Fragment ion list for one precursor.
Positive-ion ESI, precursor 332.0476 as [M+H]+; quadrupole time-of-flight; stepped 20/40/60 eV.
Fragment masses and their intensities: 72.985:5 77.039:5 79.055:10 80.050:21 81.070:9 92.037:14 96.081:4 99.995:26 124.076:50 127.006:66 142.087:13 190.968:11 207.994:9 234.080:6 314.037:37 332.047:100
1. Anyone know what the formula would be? C12H14ClN3O4S
2. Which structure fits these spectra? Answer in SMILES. Nc1ncc(Cl)cc1S(=O)(=O)N1C2CCC1C(C(=O)O)C2
